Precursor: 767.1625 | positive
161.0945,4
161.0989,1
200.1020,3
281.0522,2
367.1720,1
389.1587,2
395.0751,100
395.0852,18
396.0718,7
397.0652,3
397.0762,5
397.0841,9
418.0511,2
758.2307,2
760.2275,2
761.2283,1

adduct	[2M+Na]+
neutral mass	372.0868
formula	C15H15F3N4O2S
precursor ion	C30H30F6N8NaO4S2+
instrument	Bruker timsTOF Pro 2
collision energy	20 eV
ccs	251.8
